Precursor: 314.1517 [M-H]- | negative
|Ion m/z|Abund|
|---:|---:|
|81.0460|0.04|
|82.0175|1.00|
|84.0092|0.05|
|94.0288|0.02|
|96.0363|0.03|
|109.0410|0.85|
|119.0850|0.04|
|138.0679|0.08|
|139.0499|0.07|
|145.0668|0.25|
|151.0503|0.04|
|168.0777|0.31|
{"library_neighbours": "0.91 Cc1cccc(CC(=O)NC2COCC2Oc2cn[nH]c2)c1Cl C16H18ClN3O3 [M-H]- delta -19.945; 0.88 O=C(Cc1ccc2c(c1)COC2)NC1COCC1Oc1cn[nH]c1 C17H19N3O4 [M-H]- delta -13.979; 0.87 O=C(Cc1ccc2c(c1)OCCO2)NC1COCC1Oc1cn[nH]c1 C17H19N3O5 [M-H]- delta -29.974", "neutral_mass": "315.1583", "formula": "C17H21N3O3", "fragments": "168.0777 C7H10N3O2-; 109.0410 C5H5N2O-; 82.0175 C3H2N2O-", "smiles": "Cc1ccc(C)c(CC(=O)NC2COCC2Oc2cn[nH]c2)c1", "instrument": "Bruker timsTOF Pro 2", "collision_energy": "40 eV", "ccs": "174.2"}
